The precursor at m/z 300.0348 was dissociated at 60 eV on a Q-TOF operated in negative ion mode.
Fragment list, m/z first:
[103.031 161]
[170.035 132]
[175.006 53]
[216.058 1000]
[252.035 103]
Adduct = [M-H]-
Precursor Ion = C15H8ClFN3O-
Formula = C15H9ClFN3O
Smiles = O=c1[nH]c(C=Cc2c(F)cccc2Cl)nc2cnccc12
